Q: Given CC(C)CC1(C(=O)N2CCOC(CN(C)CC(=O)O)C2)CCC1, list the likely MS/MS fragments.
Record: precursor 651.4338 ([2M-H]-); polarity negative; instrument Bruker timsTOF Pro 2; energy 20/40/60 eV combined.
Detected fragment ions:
- abundant [over 30%]: 325.215 [C17H29N2O4-]
- less abundant [5 to 30%]: 198.150 [C11H20NO2-]
